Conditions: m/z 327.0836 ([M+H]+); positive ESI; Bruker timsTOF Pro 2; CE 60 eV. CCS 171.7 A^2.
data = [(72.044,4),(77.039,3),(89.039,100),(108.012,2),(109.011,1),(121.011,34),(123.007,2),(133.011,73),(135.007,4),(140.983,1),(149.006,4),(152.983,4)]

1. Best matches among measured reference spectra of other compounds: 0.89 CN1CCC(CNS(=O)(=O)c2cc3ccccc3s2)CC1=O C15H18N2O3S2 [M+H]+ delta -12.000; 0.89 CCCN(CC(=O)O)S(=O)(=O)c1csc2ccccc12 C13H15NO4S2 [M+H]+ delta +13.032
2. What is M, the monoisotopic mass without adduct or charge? 326.0759
3. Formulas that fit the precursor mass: C14H18N2O3S2 (+1.3 ppm), C11H16F6O2S (-3.7 ppm), C10H17F2N4O2PS (-4.5 ppm), C9H16F2N6OS2 (-9.8 ppm); 83 CHNOPSFCl formulas within 10 ppm
4. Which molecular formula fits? C14H18N2O3S2
5. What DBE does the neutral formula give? 7
6. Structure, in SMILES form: CCC(NS(=O)(=O)c1cc2ccccc2s1)C(=O)N(C)C
7. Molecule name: (2R)-2-(1-benzothiophene-2-sulfonamido)-N,N-dimethylbutanamide
